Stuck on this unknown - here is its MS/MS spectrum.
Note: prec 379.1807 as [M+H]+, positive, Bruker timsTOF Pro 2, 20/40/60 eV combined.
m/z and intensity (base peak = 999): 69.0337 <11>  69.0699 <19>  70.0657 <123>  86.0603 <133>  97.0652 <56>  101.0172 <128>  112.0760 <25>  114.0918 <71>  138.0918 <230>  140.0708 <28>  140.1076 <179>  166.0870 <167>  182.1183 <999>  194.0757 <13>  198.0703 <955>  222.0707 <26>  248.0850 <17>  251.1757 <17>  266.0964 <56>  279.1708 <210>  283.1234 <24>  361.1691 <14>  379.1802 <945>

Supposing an [M+H]+ ion, M works out to 379.1807 - 1.0073 = 378.1734 Da.
Mass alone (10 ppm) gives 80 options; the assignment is C18H26N4O3S, error +2.3 ppm, RDBE 8.
Fragment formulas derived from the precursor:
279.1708 C15H23N2O3+, loss of C3H4N2S
198.0703 C8H12N3OS+, loss of C10H15NO2
182.1183 C10H16NO2+, loss of C8H11N3OS
166.0870 C9H12NO2+, loss of C9H15N3OS
140.1076 C8H14NO+, loss of C10H13N3O2S
138.0918 C8H12NO+, loss of C10H15N3O2S
101.0172 C3H5N2S+, loss of C15H22N2O3
86.0603 C4H8NO+, loss of C14H19N3O2S
70.0657 C4H8N+, loss of C14H19N3O3S; pyrrolinium (proline/pyrrolidine immonium)
Verdict: CC(CC(=O)N1CCCC1C(=O)Nc1nccs1)NC(=O)C1CCCC1 (formula C18H26N4O3S).
Mirror-image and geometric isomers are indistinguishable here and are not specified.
